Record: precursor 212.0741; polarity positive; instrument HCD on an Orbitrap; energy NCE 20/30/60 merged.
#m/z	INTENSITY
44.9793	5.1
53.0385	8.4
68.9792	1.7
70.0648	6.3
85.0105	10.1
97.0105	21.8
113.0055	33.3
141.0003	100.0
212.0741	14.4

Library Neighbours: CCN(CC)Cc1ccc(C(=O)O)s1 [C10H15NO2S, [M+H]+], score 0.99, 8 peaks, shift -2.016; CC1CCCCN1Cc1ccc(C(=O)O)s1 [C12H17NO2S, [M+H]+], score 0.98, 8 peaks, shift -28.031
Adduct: [M+H]+
Formula: C10H13NO2S
Precursor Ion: C10H14NO2S+
Fragments: 141.0003 C6H5O2S+, 113.0055 C5H5OS+, 97.0105 C5H5S+
Smiles: O=C(O)c1ccc(CN2CCCC2)s1
